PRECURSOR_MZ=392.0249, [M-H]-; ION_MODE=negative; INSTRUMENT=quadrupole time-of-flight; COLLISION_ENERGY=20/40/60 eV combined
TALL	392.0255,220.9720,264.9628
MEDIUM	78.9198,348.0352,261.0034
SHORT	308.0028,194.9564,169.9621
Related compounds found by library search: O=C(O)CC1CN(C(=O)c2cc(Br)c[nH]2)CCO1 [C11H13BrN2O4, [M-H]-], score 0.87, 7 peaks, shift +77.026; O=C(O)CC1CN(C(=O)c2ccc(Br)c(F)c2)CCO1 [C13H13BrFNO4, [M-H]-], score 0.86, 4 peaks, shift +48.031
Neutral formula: C16H16BrN3O4
What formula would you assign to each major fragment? 348.0352 C15H15BrN3O2-, 220.9720 C9H6BrN2-, 78.9198 Br-
What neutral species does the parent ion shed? CO2 (carbon dioxide) to 348.0352
Propose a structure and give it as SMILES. O=C(O)CC1CN(C(=O)c2cn(-c3ccc(Br)cc3)cn2)CCO1
